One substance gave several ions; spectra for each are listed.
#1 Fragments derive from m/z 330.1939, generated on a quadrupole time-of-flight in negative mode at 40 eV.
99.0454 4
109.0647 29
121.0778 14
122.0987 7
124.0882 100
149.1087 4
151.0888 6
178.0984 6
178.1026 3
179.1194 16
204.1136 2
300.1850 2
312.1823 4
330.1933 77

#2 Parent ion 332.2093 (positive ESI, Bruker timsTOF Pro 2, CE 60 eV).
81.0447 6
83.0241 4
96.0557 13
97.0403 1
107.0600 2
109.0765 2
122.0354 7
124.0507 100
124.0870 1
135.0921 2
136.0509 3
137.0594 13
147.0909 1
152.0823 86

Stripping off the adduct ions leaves 331.2012 from 330.1939 as [M-H]-, 331.2020 from 332.2093 as [M+H]+.
{"formula": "C17H25N5O2", "fragments": "from the [M+H]+ precursor, 152.0823 C7H10N3O+; 124.0507 C5H6N3O+; 122.0354 C5H4N3O+; 96.0557 C4H6N3+; 81.0447 C4H5N2+", "name": "rac-(2R,3R)-N-(3-ethyl-1-methyl-1H-pyrazol-5-yl)-2-(1-ethyl-1H-pyrazol-4-yl)oxane-3-carboxamide", "smiles": "CCc1cc(NC(=O)C2CCCOC2c2cnn(CC)c2)n(C)n1"}
